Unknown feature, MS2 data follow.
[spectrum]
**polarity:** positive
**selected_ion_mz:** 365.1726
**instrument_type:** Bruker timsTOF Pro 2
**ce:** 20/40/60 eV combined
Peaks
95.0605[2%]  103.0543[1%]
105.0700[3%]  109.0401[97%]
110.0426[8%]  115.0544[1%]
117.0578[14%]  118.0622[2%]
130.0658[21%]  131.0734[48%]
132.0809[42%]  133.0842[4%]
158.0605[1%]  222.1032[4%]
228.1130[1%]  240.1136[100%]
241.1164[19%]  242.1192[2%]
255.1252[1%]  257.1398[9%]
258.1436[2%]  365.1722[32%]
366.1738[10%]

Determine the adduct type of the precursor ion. [M+H]+. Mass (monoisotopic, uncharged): 364.1648. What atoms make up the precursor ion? C19H21N6O2+. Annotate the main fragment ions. 240.1136 C14H14N3O+; 131.0734 C9H9N+; 109.0401 C5H5N2O+. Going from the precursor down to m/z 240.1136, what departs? C5H7N3O. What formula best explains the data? C19H20N6O2. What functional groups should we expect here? amide; benzene ring; pyrazole. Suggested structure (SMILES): Cc1cc(C(=O)NCc2ccc3c(c2)CN(C(=O)c2cc(C)n[nH]2)C3)[nH]n1.
